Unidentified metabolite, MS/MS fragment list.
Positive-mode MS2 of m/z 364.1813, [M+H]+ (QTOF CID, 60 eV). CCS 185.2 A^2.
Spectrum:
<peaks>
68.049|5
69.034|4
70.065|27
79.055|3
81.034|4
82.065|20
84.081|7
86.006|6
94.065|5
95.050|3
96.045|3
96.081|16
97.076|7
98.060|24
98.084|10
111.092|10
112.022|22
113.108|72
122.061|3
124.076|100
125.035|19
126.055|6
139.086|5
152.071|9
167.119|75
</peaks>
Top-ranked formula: C17H25N5O2S. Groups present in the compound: amide, tertiary amine, piperazine, thiazole. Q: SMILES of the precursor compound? CC(C)c1noc(CCC(=O)N2CCN(C(C)c3nccs3)CC2)n1. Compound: 3-[3-(propan-2-yl)-1,2,4-oxadiazol-5-yl]-1-{4-[1-(1,3-thiazol-2-yl)ethyl]piperazin-1-yl}propan-1-one.
